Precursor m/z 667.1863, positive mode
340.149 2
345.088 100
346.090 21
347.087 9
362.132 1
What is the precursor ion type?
[2M+Na]+
Exact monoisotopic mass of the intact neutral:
322.0987
Best-fit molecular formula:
C15H18N2O4S
Instrument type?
Bruker timsTOF Pro 2
Which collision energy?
stepped 20/40/60 eV
Collision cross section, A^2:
240.6
